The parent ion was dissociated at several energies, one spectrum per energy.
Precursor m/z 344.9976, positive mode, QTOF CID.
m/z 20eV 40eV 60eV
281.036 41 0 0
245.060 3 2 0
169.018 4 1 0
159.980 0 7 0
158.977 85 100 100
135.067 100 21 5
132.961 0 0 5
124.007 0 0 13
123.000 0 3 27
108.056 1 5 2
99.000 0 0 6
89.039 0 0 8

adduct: [M+H]+
fragments: 158.977 C7H5Cl2+; 124.007 C7H5Cl+; 123.000 C7H4Cl+
formula: C12H10Cl2N4O2S
smiles: Cn1cc(C#N)c(NS(=O)(=O)Cc2ccc(Cl)cc2Cl)n1
